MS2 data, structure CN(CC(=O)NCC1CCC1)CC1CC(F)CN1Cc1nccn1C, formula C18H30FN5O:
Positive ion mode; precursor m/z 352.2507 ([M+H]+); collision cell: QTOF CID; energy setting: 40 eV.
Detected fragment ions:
major [30-100%] | 95.061 [C5H7N2+], 196.125 [C10H15FN3+]
moderate [5-30%] | 94.065 [C6H8N+], 116.088 [C6H11FN+], 137.108, 169.134 [C9H17N2O+]
minor [0-5%] | 98.097 [C6H12N+], 102.072 [C5H9FN+], 114.072 [C6H9FN+]
CCS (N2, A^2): 187.1
